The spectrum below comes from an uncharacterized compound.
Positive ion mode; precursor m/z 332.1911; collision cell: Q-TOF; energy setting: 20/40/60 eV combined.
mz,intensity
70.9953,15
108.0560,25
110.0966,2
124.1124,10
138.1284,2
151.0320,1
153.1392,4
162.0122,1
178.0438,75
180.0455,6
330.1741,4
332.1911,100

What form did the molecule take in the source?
[M+H]+
Mass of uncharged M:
331.1831
What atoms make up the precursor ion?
C17H26N5S+
Can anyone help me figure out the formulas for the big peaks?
180.0455 C7H8N4S+, 178.0438 C8H8N3S+, 124.1124 C8H14N+
m/z 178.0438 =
C8H8N3S+
Single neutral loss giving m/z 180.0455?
C10H18N
Suggest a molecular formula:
C17H25N5S
Number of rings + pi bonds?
8
What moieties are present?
tertiary amine, piperidine, pyrrolidine, pyrazole, thiazole
Assigned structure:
CN1CCCC2(CCN(Cc3csc(-c4cnn(C)c4)n3)C2)C1
